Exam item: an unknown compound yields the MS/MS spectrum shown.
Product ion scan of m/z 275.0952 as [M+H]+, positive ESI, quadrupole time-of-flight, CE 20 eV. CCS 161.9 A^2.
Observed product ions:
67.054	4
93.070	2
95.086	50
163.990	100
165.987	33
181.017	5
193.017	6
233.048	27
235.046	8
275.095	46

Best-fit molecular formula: C15H15ClN2O. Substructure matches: amide, nitrile, benzene ring, pyrrolidine, aryl chloride. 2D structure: N#Cc1ccc(Cl)c(C(=O)N2CCCC2C2CC2)c1.
